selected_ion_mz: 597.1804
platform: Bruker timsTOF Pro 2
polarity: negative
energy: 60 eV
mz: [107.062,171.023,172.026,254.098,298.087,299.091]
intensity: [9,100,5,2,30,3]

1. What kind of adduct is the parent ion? [2M-H]-
2. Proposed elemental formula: C12H17N3O4S
3. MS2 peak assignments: 171.023 C6H7N2O2S-; 107.062 C6H7N2-
4. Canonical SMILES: C1CCc2ncc(S(=O)(=O)N3CCCCC3C(=O)O)n21
